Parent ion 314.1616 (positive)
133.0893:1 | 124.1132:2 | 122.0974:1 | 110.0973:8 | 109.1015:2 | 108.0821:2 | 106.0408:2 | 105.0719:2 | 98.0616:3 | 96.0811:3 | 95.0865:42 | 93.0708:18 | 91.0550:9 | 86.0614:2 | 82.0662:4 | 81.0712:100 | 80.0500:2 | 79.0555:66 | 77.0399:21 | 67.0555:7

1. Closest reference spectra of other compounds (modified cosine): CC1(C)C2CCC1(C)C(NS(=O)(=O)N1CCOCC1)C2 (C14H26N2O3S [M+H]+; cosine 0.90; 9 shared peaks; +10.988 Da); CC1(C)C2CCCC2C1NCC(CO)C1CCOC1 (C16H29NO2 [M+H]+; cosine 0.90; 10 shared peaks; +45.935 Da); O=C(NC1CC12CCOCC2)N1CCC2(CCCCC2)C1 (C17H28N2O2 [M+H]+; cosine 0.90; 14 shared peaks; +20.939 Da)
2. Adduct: [M+H]+
3. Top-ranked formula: C16H19N5O2
4. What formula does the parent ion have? C16H20N5O2+
5. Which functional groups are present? amide, piperidine
6. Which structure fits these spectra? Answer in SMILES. O=C(c1nc(-c2cnccn2)no1)N1CCC(C2CCC2)CC1
7. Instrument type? Bruker timsTOF Pro 2
8. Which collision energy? 60 eV
9. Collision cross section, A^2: 180.5
